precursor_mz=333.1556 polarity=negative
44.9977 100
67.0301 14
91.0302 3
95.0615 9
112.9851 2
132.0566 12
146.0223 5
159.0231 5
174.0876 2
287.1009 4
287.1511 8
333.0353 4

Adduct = [M+HCOO]-
Neutral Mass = 288.1586
Candidate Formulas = C10H20F4N4O (+0.3 ppm), C12H24ClF3N2 (-2.1 ppm), C15H20N4O2 (-4.3 ppm); 8 CHNOPSFCl formulas within 5 ppm
Formula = C15H20N4O2
Fragments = 95.0615 C5H7N2-, 91.0302 C5H3N2-, 67.0301 C3H3N2-
Instrument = Orbitrap ID-X, MSn scans merged into one pseudo-MS2
Collision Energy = NCE 15/20/40/60 merged
